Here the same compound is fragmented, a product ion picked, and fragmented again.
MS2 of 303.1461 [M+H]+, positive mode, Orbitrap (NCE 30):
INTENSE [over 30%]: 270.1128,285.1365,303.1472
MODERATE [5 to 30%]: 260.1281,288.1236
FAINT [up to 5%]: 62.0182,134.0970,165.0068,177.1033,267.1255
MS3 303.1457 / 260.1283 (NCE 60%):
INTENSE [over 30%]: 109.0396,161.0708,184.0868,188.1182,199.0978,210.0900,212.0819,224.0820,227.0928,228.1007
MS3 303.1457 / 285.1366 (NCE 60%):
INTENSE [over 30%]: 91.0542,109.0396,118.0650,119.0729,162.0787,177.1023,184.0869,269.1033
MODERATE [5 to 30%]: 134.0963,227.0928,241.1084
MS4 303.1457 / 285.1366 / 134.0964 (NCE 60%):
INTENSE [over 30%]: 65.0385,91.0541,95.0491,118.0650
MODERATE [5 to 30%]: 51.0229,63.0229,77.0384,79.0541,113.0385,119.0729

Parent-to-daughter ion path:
C15H19N4O3+, minus H2O gives C15H17N4O2+, minus C6H5N3O2 gives C9H12N+
1. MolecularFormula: C15H18N4O3
2. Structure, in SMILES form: c1ccc(NC(=O)c2c(C(=O)O)cnn2C)c(C)c1N(C)C
